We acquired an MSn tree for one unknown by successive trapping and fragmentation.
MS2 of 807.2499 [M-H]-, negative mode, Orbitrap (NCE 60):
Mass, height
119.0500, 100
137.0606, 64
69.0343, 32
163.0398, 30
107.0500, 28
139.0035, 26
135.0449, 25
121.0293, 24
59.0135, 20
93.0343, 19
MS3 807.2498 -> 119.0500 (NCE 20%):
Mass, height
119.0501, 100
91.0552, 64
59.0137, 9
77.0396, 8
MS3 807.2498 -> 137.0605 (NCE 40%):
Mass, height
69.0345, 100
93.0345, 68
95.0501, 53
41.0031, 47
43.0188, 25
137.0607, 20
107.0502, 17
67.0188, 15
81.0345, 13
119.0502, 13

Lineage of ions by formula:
C41H43O17- -(C33H36O16)-> C8H7O-
C41H43O17- -(C33H34O15)-> C8H9O2-
What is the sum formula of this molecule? C41H44O17. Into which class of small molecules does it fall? Prenol lipids / Terpene glycosides. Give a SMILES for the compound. O=C(C=Cc1ccccc1)OCC=C1C(OC2OC(CO)C(O)C(O)C2O)OC=C(C(=O)OCCc2ccc(O)c(O)c2)C1CC(=O)OCCc1ccc(O)c(O)c1.
